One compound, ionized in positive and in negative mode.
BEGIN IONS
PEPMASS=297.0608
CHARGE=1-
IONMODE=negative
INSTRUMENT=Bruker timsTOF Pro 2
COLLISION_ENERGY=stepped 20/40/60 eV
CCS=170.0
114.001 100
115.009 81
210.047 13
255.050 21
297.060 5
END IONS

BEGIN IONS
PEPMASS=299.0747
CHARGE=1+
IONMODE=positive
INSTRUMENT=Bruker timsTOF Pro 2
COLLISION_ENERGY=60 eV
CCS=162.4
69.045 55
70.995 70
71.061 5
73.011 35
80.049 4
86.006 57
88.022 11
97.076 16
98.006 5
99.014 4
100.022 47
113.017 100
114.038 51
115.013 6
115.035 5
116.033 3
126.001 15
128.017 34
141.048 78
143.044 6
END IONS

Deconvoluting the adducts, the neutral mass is 298.0681 from 297.0608 as [M-H]-; 298.0674 from 299.0747 as [M+H]+.
Composition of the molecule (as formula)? C10H14N6OS2. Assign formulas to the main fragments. from the [M-H]- precursor, 255.050 C8H11N6S2-; 115.009 C2H3N4S-. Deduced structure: CCN(C(C)=O)c1nc(CSc2nnc(N)[nH]2)cs1.
